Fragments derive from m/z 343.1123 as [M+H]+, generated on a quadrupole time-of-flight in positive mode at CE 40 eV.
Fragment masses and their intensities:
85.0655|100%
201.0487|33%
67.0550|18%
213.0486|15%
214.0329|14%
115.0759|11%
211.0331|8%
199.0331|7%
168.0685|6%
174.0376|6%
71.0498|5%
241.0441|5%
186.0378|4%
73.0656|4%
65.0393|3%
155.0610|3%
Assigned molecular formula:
C18H18N2O3S
Inferred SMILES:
N#Cc1cc(-c2ccccc2)sc1NC(=O)COCC1CCCO1
Proposed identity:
N-(3-cyano-5-phenylthiophen-2-yl)-2-[(oxolan-2-yl)methoxy]acetamide
